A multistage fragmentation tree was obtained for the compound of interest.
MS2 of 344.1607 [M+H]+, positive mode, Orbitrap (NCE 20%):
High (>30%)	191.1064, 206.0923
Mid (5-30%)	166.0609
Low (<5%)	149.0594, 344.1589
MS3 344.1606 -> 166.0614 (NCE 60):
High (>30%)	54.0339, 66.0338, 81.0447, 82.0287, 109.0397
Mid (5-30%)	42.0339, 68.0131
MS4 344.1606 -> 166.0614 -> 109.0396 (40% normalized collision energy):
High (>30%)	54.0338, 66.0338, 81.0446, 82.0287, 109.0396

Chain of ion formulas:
C18H22N3O4+ -(C11H14O2)-> C7H8N3O2+ -(C2H3NO)-> C5H5N2O+
FORMULA	C18H21N3O4
SMILES	COc1ccc(OC)c(C2CCCN2C(=O)c2ccnc(OC)n2)c1
